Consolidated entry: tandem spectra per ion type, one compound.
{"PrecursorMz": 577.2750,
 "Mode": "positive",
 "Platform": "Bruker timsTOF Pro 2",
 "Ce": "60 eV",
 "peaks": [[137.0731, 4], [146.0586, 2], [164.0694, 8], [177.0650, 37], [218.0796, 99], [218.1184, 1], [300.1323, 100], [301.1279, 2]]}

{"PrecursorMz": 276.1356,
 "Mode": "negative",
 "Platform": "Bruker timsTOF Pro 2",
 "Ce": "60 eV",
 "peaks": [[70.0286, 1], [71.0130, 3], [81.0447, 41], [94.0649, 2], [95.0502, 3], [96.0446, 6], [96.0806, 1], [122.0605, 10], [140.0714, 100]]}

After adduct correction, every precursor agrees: 277.1429 from 577.2750 as [2M+Na]+; 277.1429 from 276.1356 as [M-H]-.
formula: C14H19N3O3
fragments: from the [M-H]- precursor, 140.0714 C7H10NO2-, 122.0605 C7H8NO-, 96.0446 C5H6NO-, 81.0447 C4H5N2-, 71.0130 C3H3O2-
smiles: C(=O)(CCn1cc(C)cn1)N1C2CCC1C(C(=O)O)C2
